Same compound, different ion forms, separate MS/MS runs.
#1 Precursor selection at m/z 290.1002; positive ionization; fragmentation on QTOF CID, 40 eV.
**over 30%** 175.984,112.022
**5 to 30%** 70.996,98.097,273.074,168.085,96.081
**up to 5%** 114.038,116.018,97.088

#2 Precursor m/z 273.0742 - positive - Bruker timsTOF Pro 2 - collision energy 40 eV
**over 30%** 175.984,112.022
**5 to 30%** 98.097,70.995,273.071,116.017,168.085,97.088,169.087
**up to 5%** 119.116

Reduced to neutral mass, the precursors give 289.0929 from 290.1002 as [M+H]+, 289.0935 from 273.0742 as [M+H-NH3]+.
FORMULA	C11H19N3O2S2
FRAGMENTS	from the [M+H-NH3]+ precursor, 175.984 C5H6NO2S2+; 116.017 C4H6NOS+; 112.022 C5H6NS+; 98.097 C6H12N+; 97.088 C6H11N+
NAME	1-{1-[(2,4-dimethyl-1,3-thiazol-5-yl)sulfonyl]piperidin-4-yl}methanamine
SMILES	Cc1nc(C)c(S(=O)(=O)N2CCC(CN)CC2)s1
